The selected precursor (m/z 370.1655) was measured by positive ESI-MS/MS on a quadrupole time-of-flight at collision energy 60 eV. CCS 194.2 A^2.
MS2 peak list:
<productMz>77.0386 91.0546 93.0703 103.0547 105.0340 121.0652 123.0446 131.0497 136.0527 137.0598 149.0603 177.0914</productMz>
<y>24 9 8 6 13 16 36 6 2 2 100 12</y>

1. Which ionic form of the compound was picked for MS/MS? [M+H]+
2. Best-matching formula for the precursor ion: C21H24NO5+
3. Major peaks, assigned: 177.0914 C11H13O2+; 149.0603 C9H9O2+; 123.0446 C7H7O2+; 121.0652 C8H9O+; 105.0340 C7H5O+; 93.0703 C7H9+; 91.0546 C7H7+; 77.0386 C6H5+
4. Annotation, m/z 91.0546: C7H7+
5. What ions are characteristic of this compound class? 91.0546 = benzyl/tropylium, 77.0386 = phenyl
6. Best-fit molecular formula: C21H23NO5
7. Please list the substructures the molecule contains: amide; benzene ring
8. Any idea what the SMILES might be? CC(C)(C(=O)NCc1ccc2c(c1)OCCO2)c1ccc2c(c1)OCCO2
